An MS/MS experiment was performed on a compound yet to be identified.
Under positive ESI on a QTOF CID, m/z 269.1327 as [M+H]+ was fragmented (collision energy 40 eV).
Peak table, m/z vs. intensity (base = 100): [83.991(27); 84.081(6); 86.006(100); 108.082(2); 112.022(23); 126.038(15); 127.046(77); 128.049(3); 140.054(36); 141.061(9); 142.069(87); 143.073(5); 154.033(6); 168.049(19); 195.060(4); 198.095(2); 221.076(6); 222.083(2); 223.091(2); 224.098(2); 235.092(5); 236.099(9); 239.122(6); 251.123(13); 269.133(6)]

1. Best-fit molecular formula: C13H20N2O2S
2. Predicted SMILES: CC(C)(C)c1ncc(C(=O)NC2(CCO)CC2)s1
